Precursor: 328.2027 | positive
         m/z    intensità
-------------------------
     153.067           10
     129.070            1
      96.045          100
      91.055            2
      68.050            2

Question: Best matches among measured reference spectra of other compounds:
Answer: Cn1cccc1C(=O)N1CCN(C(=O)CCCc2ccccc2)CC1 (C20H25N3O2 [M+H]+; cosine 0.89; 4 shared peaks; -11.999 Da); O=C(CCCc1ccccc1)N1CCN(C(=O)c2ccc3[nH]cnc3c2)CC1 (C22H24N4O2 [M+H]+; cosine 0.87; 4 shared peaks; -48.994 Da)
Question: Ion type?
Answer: [M+H]+
Question: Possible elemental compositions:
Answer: C16H26FN3O3 (-1.2 ppm), C19H25N3O2 (+2.3 ppm), C18H30ClNO2 (-3.3 ppm), C13H27F2N3O4 (-4.7 ppm), C16H26F5N (-9.5 ppm); 27 CHNOPSFCl formulas within 10 ppm
Question: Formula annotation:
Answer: C19H25N3O2
Question: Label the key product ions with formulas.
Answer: 153.067 C7H9N2O2+
Question: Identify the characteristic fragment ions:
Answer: 91.055 = benzyl/tropylium
Question: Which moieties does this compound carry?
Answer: tertiary amine, benzene ring, piperidine, pyrimidine
Question: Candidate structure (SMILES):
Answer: Cn1cc(CN2CCCCC2Cc2ccccc2)c(=O)n(C)c1=O
Question: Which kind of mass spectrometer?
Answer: Bruker timsTOF Pro 2
Question: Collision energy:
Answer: 60 eV
Question: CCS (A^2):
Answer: 175.3
